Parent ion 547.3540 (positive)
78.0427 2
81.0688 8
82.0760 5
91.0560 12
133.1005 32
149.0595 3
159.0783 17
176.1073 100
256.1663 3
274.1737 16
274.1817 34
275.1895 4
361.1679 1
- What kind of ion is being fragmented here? [2M+H]+
- Calculate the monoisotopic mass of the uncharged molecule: 273.1729
- Provide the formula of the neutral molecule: C17H23NO2
- Fragment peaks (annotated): 274.1817 C17H24NO2+, 176.1073 C11H14NO+, 133.1005 C10H13+, 91.0560 C7H7+, 81.0688 C6H9+
- Which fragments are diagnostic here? 91.0560 = benzyl/tropylium
- Identify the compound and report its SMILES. O=C(NC1CCC(O)CC1)c1ccc2c(c1)CCCC2
- Which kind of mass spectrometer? Bruker timsTOF Pro 2
- Collision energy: 60 eV
- CCS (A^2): 249.0
